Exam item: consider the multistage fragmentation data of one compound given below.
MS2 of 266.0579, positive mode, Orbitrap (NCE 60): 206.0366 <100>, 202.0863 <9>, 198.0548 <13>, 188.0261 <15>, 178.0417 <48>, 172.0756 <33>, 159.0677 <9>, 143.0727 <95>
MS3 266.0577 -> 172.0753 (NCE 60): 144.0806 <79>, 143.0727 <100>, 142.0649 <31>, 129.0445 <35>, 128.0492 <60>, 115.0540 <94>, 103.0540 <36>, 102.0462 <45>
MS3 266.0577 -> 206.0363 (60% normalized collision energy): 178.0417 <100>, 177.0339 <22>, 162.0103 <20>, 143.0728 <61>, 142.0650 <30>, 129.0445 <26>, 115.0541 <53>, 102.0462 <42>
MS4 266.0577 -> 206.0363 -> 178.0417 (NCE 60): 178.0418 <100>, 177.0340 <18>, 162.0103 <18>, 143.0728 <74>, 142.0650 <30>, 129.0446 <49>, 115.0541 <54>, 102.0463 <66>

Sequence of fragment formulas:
C13H13ClNO3+ -(C2H3ClO2)-> C11H10NO+
C13H13ClNO3+ -(C2H4O2)-> C11H9ClNO+ -(CO)-> C10H9ClN+
- Name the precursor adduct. [M+H]+
- Deduce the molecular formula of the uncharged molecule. C13H12ClNO3
- Structure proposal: COC(=O)C(O)c1c(C)nc2ccccc2c1Cl
